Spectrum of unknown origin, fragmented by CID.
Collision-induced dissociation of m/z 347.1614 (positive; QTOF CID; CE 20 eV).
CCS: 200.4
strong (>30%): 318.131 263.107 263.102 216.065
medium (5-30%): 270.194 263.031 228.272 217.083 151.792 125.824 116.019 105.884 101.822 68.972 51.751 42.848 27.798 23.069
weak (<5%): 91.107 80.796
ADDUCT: [M+H]+
NEUTRAL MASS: 346.1529
PRECURSOR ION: C18H23N2O5+
FORMULA: C18H22N2O5
RDBE: 9
GROUPS: carboxylic acid; amide; lactam; benzene ring
SMILES: O=C(O)CCN(C(=O)C1CNC(=O)c2ccccc21)C1CCOCC1
NAME: 3-[N-(oxan-4-yl)-1-(1-oxo-1,2,3,4-tetrahydroisoquinolin-4-yl)formamido]propanoic acid
